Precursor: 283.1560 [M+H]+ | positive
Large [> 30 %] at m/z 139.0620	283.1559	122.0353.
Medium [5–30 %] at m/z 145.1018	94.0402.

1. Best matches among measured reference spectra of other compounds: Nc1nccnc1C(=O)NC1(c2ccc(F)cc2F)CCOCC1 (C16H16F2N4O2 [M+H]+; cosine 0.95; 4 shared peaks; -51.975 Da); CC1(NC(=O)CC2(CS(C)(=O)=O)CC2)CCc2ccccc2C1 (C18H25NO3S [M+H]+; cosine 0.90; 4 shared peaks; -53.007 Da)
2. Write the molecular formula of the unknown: C16H18N4O
3. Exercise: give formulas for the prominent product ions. 145.1018 C11H13+; 139.0620 C5H7N4O+; 122.0353 C5H4N3O+; 94.0402 C4H4N3+
4. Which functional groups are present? amide; benzene ring
5. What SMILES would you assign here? CC1(NC(=O)c2nccnc2N)CCc2ccccc2C1
6. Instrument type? Bruker timsTOF Pro 2
7. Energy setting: 20 eV
8. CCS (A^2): 171.7
